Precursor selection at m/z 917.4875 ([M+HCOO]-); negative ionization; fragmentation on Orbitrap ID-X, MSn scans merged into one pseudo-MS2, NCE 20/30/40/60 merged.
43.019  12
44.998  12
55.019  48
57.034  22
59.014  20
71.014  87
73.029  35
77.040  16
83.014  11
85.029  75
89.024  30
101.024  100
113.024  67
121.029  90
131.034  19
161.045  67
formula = C48H72O14
fragments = 121.029 C7H5O2-; 101.024 C4H5O3-; 71.014 C3H3O2-
diagnostic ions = 113.024 = hexuronic-acid or hexose ring fragment, 59.014 = acetate or sugar cross-ring ion
smiles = C1(OC2OC(CO)C(O)C(O)C2O)C(O)COC(OC2CCC3(C)C(CCC4(C)C3CC=C3C5CC(C)(C)CC(OC(=O)c6ccccc6)C5(CO)C(O)CC34C)C2(C)C)C1O
reported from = Glochidion eriocarpum
